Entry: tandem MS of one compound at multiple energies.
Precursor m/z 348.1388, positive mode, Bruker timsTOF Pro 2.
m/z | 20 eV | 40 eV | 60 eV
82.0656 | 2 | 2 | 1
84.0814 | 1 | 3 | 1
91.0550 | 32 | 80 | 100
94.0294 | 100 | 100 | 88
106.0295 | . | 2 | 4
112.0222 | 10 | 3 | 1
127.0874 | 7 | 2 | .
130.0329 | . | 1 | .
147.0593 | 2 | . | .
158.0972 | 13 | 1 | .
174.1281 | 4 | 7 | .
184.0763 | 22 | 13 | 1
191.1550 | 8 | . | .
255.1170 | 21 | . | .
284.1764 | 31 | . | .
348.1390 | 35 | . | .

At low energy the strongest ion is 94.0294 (C5H4NO+), but at high energy 91.0550 (C7H7+) outgrows it.
1. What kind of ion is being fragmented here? [M+H]+
2. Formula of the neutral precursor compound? C17H21N3O3S
3. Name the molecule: N-(1-phenylmethanesulfonylpiperidin-4-yl)-1H-pyrrole-3-carboxamide
4. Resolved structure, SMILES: C1(NC(=O)c2cc[nH]c2)CCN(S(=O)(=O)Cc2ccccc2)CC1
